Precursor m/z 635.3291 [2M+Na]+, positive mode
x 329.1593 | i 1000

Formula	C15H22N4O3
Fragments	329.1593 C15H22N4NaO3+
Instrument	Bruker timsTOF Pro 2
Collision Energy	60 eV
Ccs	267.3
